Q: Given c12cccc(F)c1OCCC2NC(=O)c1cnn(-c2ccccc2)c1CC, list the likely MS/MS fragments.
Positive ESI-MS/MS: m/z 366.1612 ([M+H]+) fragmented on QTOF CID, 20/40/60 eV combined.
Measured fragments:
s (over 30%):
366.163 [C21H21FN3O2+]
m (5 to 30%):
132.082, 216.114, 173.108, 199.088, 151.057 [C9H8FO+], 184.064, 103.055, 123.061 [C8H8F+]
w (up to 5%):
145.077, 77.039, 118.066, 158.085, 104.051
